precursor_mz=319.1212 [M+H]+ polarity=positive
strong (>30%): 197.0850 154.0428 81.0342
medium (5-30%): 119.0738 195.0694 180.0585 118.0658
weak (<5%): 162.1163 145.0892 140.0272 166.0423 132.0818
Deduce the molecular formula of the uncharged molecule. C17H19ClN2O2. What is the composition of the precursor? C17H20ClN2O2+. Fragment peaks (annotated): 197.0850 C10H14ClN2+; 195.0694 C10H12ClN2+; 154.0428 C8H9ClN+; 119.0738 C8H9N+; 81.0342 C5H5O+. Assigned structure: c1(Cl)ccc(N2CCN(C(=O)CCc3ccco3)CC2)cc1. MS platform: Bruker timsTOF Pro 2. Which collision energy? 40 eV. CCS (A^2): 172.5.
